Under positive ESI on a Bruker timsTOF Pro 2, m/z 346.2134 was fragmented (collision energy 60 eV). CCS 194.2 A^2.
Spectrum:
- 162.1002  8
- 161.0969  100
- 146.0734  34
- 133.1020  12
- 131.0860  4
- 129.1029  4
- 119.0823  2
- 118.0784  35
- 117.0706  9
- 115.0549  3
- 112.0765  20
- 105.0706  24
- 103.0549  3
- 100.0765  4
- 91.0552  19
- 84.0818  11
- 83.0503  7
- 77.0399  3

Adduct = [M+H]+
Formula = C19H27N3O3
Smiles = CC1CN(C(=O)CNC(=O)c2ccc(C(C)(C)C)cc2)CC1C(N)=O
Name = (3S,4S)-1-{2-[(4-tert-butylphenyl)formamido]acetyl}-4-methylpyrrolidine-3-carboxamide
